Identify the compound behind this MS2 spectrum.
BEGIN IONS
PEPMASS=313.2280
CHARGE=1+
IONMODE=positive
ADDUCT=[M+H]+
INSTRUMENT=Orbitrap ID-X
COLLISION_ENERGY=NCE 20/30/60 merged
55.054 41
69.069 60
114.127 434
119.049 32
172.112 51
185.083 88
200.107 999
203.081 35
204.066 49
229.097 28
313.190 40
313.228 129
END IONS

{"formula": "C20H28N2O", "smiles": "c1cc(CC)cc2c(=O)c(CN3CCCCC3CC)c(C)[nH]c12", "name": "6-ethyl-3-[(2-ethyl-1-piperidinyl)methyl]-2-methyl-4-quinolinol"}
